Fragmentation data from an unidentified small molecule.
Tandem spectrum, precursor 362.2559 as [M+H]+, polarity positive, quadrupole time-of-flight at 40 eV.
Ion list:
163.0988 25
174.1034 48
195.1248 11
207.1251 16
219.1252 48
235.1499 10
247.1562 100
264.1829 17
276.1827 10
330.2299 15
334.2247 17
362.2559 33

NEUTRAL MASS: 361.2478
PRECURSOR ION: C19H32N5O2+
FRAGMENTS: 334.2247 C17H28N5O2+; 330.2299 C18H28N5O+; 264.1829 C13H22N5O+; 247.1562 C13H19N4O+; 219.1252 C11H15N4O+; 207.1251 C10H15N4O+; 174.1034 C10H12N3+; 163.0988 C8H11N4+
FORMULA: C19H31N5O2
RDBE: 7
SMILES: COC1CC(CNC2CCN(c3nc(C(=O)N(C)C)nc(C)c3C)C2)C1
NAME: 4-[(3R)-3-{[(3-methoxycyclobutyl)methyl]amino}pyrrolidin-1-yl]-N,N,5,6-tetramethylpyrimidine-2-carboxamide
